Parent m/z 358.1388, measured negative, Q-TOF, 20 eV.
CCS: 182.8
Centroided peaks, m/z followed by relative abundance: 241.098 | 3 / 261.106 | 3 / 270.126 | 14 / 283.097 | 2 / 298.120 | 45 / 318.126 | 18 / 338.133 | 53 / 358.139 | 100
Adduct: [M-H]-
Neutral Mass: 359.1457
Precursor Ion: C16H19F3N3O3-
Fragments: 338.133 C16H18F2N3O3-; 318.126 C16H17FN3O3-; 298.120 C16H16N3O3-
Neutral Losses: FH (hydrogen fluoride) to 338.133
Formula: C16H20F3N3O3
Rdbe: 7
Groups: amide; pyrimidine; trifluoromethyl
Smiles: Cn1cc(NC(=O)C2C3CCC(CC3)C2C(F)(F)F)c(=O)n(C)c1=O
